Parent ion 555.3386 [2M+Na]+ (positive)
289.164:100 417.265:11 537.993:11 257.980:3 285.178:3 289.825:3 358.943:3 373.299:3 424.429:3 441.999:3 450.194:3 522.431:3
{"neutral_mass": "266.1743", "formula": "C13H22N4O2", "rdbe": "5", "instrument": "Bruker timsTOF Pro 2", "collision_energy": "40 eV", "ccs": "288.5"}
